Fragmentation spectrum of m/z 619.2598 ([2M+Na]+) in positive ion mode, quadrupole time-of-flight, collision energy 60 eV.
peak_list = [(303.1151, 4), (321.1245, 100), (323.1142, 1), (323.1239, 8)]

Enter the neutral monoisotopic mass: 298.1351
Deduce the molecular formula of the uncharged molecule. C14H22N2O3S
Best-matching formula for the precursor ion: C28H44N4NaO6S2+
